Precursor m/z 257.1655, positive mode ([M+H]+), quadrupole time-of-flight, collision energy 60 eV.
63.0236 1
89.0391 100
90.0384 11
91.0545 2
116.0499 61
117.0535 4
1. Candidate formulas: C16H20N2O (+2.6 ppm), C6H18F2N8O (+4.1 ppm), C6H21FN8S (-4.6 ppm), C10H22F2N2O3 (-6.3 ppm), C9H17FN8 (+8.6 ppm); 10 CHNOPSFCl formulas within 10 ppm
2. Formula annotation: C16H20N2O
3. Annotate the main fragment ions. 116.0499 C8H6N+, 89.0391 C7H5+
4. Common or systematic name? 4-[(2-cyclopropylpyrrolidin-1-yl)methyl]-3-methoxybenzonitrile
5. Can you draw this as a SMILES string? COc1cc(C#N)ccc1CN1CCCC1C1CC1
